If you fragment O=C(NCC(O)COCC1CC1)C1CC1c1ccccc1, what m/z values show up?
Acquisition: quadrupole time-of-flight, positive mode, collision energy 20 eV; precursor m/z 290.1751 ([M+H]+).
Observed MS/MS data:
       idx   m/z (Th)  INTENSITY        Ion
         1    145.066       1000    C10H9O+
         2    218.118        601 C13H16NO2+
         3    236.129        576 C13H18NO3+
         4    290.175        236 C17H24NO3+
         5     92.070        176  C3H10NO2+
         6    146.118        153  C7H16NO2+
         7    219.103        119  C13H15O3+
         8    127.055         80     C10H7+
         9     74.060         62    C3H8NO+
        10    237.137         56 C13H19NO3+
        11    117.069         42      C9H9+
        12    157.065         33    C11H9O+
        13    272.165         29 C17H22NO2+
        14    128.107         29   C7H14NO+
        15    174.092         20  C11H12NO+
